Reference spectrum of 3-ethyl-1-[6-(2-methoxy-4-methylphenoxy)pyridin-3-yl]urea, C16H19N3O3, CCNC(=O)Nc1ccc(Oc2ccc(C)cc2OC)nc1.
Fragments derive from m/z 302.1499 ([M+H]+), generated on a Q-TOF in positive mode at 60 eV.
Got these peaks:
strong (>30%): 77.0389 91.0546 92.0623 107.0495 122.0731 225.0664
medium (5-30%): 79.0543 121.0652
